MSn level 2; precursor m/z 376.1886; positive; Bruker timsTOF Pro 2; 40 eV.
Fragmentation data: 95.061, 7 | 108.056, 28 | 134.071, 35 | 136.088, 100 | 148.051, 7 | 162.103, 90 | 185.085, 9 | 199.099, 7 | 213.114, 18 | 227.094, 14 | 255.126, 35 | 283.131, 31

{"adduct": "[M+H]+", "precursor_ion": "C20H22N7O+", "formula": "C20H21N7O", "rdbe": "14", "groups": "amide, aniline nitrogen, benzene ring", "name": "N-phenyl-6-[4-(pyridazin-3-yl)-1,4-diazepan-1-yl]pyridazine-3-carboxamide", "smiles": "O=C(Nc1ccccc1)c1ccc(N2CCCN(c3cccnn3)CC2)nn1"}
